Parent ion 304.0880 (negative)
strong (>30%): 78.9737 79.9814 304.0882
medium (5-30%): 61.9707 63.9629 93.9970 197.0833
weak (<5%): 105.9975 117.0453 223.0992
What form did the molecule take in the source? [M-H]-. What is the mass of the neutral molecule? 305.0946. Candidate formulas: C11H9F2N9 (+1.2 ppm), C13H15N5O2S (+2.1 ppm), C9H15N5O7 (-6.1 ppm), C12H19NO6S (+6.5 ppm); 48 CHNOPSFCl formulas within 10 ppm. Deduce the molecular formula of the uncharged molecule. C13H15N5O2S. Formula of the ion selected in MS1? C13H14N5O2S-. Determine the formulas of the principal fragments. 223.0992 C13H11N4-; 197.0833 C11H9N4-; 93.9970 CH4NO2S-; 79.9814 H2NO2S-; 78.9737 HNO2S-; 63.9629 O2S-; 61.9707 NOS-. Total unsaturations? 9. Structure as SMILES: c12ccccc1c(NCCS(N)(=O)=O)nc1cc(C)nn12. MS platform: Bruker timsTOF Pro 2. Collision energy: stepped 20/40/60 eV. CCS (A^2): 173.1.
